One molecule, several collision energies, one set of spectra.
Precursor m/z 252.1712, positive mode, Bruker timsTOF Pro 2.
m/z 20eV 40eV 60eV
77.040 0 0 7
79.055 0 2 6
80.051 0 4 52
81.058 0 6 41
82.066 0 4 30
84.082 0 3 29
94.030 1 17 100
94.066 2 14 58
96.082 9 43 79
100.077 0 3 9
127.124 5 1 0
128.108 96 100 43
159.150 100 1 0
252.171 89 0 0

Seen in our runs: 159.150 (C8H19N2O+) tops the low-energy scan, 94.030 (C5H4NO+) tops the high-energy scan.
1. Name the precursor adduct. [M+H]+
2. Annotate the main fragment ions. 159.150 C8H19N2O+; 128.108 C7H14NO+; 96.082 C6H10N+; 94.066 C6H8N+; 94.030 C5H4NO+; 84.082 C5H10N+; 82.066 C5H8N+; 81.058 C5H7N+
3. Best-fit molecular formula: C13H21N3O2
4. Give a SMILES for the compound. COC1CC(CN(C)C(=O)c2ccc[nH]2)N(C)C1
